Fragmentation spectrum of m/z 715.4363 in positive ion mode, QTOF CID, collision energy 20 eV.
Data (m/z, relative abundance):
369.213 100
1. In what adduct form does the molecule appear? [2M+Na]+
2. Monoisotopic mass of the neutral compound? 346.2230
3. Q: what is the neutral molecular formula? C16H26N8O
4. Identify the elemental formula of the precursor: C32H52N16NaO2+
